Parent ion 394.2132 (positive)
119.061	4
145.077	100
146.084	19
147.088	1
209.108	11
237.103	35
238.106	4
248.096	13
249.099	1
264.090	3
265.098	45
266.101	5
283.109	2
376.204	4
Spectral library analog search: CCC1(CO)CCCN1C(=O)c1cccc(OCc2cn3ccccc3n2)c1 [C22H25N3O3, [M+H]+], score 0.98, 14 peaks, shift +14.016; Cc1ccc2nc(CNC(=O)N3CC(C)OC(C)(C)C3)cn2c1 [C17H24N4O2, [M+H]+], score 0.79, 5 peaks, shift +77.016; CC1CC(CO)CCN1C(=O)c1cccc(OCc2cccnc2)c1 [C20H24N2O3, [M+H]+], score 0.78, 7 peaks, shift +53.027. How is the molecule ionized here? [M+H]+. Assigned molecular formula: C23H27N3O3. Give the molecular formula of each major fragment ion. 265.098 C16H13N2O2+; 248.096 C16H12N2O+; 237.103 C15H13N2O+; 209.108 C14H13N2+; 145.077 C9H9N2+. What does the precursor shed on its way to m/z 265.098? C7H15NO. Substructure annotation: amide, alcohol, benzene ring, pyridine, pyrrolidine, imidazole. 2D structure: Cc1ccc2nc(COc3cccc(C(=O)N4CCCC4C(C)(C)O)c3)cn2c1. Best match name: 2-{1-[3-({6-methylimidazo[1,2-a]pyridin-2-yl}methoxy)benzoyl]pyrrolidin-2-yl}propan-2-ol. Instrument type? Bruker timsTOF Pro 2. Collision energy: 40 eV. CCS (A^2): 194.8.
